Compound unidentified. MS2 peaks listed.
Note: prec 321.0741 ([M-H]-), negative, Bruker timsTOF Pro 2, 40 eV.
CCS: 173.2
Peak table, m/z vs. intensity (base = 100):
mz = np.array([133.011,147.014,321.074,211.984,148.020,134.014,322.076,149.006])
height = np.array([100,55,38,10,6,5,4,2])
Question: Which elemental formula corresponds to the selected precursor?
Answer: C15H17N2O2S2-
Question: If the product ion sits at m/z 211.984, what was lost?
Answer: C7H11N
Question: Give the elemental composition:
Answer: C15H18N2O2S2
Question: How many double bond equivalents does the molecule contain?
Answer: 8
Question: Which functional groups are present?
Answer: secondary amine; sulfonamide; benzene ring; pyrrolidine; thiophene
Question: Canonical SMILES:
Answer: O=S(=O)(NC12CCCC1CNC2)c1cc2ccccc2s1
